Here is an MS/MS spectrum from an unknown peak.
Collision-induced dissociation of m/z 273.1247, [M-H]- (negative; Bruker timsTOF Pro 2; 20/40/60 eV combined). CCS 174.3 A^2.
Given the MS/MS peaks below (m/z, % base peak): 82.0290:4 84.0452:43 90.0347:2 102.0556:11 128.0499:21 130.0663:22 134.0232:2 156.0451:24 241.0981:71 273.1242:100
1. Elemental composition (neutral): C15H18N2O3
2. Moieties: ester; amide; methoxy; benzene ring; indole
3. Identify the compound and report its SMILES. COC(=O)CCCNC(=O)Cc1c[nH]c2ccccc12
